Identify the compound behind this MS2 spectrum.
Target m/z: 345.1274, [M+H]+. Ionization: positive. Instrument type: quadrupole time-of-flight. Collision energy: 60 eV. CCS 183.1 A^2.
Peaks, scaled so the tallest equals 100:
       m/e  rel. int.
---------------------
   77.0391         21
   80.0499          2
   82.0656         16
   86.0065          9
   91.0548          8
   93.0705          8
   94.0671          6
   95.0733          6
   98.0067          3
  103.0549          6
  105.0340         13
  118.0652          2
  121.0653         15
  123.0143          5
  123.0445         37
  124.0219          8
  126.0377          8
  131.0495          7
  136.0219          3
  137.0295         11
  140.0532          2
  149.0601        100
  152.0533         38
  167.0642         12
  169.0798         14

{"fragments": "152.0533 C8H10NS+; 149.0601 C9H9O2+; 123.0445 C7H7O2+; 82.0656 C5H8N+; 77.0391 C6H5+", "formula": "C18H20N2O3S", "smiles": "O=C(Cc1ccc2c(c1)OCCO2)N1CCC(c2nccs2)CC1"}
